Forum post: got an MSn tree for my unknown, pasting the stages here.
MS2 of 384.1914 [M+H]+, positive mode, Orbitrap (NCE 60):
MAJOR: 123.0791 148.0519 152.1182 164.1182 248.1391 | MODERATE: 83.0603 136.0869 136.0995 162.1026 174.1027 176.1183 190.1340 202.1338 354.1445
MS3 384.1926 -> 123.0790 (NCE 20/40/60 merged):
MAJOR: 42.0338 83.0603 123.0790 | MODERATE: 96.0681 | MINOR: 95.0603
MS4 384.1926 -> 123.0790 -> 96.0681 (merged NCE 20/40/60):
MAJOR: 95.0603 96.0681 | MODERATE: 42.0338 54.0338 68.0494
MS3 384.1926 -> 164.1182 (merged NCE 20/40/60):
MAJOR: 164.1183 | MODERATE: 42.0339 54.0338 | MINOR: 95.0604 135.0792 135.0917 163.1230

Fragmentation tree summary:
C21H26N3O4+ -(C15H17O4)-> C6H9N3+ -(CHN)-> C5H8N2+
C21H26N3O4+ -(C12H12O4)-> C9H14N3+
Question: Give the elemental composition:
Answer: C21H25N3O4
Question: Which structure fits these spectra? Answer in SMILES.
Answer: COc1cccc2c1OCC1(C(=O)O)CN(c3cc(C)nc(CCC)n3)CC21
